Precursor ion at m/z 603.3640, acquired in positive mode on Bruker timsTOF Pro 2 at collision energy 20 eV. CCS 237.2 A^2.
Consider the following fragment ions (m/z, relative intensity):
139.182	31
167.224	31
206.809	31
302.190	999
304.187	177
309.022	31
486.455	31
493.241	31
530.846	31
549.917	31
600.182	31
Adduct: [2M+H]+
Neutral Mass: 301.1790
Formula: C17H23N3O2
Precursor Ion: C34H47N6O4+
